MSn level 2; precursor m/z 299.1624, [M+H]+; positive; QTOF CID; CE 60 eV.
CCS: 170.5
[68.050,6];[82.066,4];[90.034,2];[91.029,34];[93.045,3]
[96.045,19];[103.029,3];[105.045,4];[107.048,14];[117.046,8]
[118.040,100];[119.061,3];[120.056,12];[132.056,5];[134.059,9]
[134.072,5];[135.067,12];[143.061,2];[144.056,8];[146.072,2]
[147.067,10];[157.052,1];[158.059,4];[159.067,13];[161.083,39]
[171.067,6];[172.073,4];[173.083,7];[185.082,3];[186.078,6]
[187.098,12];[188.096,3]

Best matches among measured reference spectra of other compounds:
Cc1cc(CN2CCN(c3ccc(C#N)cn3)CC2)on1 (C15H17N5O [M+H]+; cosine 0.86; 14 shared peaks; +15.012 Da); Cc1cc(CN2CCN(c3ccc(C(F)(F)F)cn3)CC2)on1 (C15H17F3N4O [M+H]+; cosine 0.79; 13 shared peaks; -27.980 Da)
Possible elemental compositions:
C7H20ClFN10 (+2.1 ppm), C13H23N4O2P (-2.5 ppm), C15H18N6O (+3.1 ppm), C10H24FN4O3P (-6.3 ppm), C12H24F2N2O2S (+8.3 ppm); 30 CHNOPSFCl formulas within 10 ppm
Formula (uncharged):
C15H18N6O
Detected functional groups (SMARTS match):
tertiary amine; nitrile; pyridine; piperazine
Which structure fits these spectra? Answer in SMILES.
Cc1cc(CN2CCN(c3ccc(C#N)c(N)n3)CC2)on1
